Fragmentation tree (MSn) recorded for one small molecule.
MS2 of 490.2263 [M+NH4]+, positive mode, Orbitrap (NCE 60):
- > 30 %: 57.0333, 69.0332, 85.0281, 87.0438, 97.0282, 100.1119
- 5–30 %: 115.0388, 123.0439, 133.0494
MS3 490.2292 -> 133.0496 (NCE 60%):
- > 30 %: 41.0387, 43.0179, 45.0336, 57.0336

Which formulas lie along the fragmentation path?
C22H36NO11+ -(C17H27NO7)-> C5H9O4+
{"formula": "C22H32O11", "class": "Carbohydrates and carbohydrate conjugates", "smiles": "CC(C)=CCc1cc(OC2OC(COC3OCC(O)(CO)C3O)C(O)C(O)C2O)ccc1O"}
